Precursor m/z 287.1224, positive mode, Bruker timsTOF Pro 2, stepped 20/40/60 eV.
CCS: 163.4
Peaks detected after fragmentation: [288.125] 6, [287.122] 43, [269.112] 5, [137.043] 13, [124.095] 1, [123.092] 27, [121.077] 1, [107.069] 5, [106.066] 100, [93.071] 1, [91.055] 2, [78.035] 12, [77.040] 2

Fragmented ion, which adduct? [M+H]+
What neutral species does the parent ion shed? H2O (water) to 269.112
Molecular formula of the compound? C16H18N2OS
Index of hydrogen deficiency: 9
Inferred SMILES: c1cccnc1C(C)NC(=O)CSc1ccccc1C
